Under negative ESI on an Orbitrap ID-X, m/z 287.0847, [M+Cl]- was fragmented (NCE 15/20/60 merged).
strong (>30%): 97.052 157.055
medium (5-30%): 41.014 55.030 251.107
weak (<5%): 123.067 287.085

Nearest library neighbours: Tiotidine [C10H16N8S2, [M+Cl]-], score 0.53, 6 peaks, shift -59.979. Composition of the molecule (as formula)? C10H16N6S. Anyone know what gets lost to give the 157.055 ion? C5H7ClN2. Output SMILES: CN=C(NC#N)NCCSCc1nc[nH]c1C. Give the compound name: cimetidine.
